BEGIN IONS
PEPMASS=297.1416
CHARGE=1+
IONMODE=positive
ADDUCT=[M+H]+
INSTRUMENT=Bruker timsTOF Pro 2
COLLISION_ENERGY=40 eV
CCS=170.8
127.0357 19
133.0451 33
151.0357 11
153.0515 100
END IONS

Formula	C15H18F2N2O2
Name	1-[3-(2,4-difluorophenyl)prop-2-en-1-yl]-3-hydroxypiperidine-3-carboxamide
Smiles	N1(CC=Cc2ccc(F)cc2F)CCCC(O)(C(N)=O)C1
